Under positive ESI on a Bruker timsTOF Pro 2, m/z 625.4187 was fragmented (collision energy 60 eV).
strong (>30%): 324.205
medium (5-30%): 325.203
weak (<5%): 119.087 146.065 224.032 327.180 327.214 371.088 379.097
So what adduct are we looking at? [2M+Na]+
Candidate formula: C18H27N3O
Fragment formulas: 324.205 C18H27N3NaO+
Write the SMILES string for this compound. Cn1ccnc1CC1CCCN(C(=O)C2CC3CCC2C3)C1
